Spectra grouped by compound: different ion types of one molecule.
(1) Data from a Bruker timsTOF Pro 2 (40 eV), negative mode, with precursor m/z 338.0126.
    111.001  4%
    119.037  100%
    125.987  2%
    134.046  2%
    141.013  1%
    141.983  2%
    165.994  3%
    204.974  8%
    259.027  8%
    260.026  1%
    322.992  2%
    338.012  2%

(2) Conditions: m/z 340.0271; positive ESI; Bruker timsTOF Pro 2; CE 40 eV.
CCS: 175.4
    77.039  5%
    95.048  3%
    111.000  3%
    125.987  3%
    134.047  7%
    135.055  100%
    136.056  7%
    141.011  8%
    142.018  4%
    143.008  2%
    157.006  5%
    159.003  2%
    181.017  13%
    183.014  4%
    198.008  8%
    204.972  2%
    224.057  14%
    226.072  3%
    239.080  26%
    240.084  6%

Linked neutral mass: 339.0199 from 338.0126 as [M-H]-; 339.0198 from 340.0271 as [M+H]+
1. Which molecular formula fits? C12H10ClN5O3S
2. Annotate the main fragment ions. from the [M-H]- precursor, 204.974 C7H6ClO3S-, 119.037 C5H3N4-, 111.001 C6H4Cl-
3. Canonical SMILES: c1(S(=O)(=O)Nc2nc3ncccn3n2)ccc(OC)c(Cl)c1
4. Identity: 3-chloro-4-methoxy-N-{[1,2,4]triazolo[1,5-a]pyrimidin-2-yl}benzene-1-sulfonamide
